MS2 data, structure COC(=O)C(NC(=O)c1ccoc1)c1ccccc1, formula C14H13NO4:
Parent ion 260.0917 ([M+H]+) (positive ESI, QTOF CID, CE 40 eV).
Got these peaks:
intense (above 30% of base peak):
95.0133 [C5H3O2+]
moderate (5-30%):
91.0550 [C7H7+],121.0654 [C8H9O+]
faint (below 5%):
77.0392 [C6H5+]
Ion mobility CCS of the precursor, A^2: 153.2
